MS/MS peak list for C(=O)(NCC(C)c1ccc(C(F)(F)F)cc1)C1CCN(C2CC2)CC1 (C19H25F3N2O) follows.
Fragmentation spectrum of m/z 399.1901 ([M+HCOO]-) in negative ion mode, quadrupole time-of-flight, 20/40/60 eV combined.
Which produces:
peakList <- data.frame(peak_mz = c(353.1845, 173.0587, 153.0511, 133.0442),
  intensity = c(100, 33, 26, 11))
CCS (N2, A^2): 199.1
